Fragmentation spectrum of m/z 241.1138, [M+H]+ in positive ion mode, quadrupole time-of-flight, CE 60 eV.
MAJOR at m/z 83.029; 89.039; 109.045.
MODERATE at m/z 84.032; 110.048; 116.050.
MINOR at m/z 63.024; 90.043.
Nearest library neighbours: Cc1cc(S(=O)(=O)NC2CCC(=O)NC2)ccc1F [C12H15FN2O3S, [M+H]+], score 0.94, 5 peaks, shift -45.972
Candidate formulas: C15H13FN2 (+1.0 ppm), C14H18ClF (-6.6 ppm), C11H22Cl2O (+7.3 ppm), C9H15F3N2O2 (-8.5 ppm); 13 CHNOPSFCl formulas within 10 ppm
Neutral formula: C15H13FN2
Give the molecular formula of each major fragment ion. 116.050 C8H6N+, 109.045 C7H6F+, 89.039 C7H5+
Characteristic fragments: 109.045 = fluorobenzyl
Note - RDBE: 10
Enter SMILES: N#Cc1ccc(CNCc2cccc(F)c2)cc1
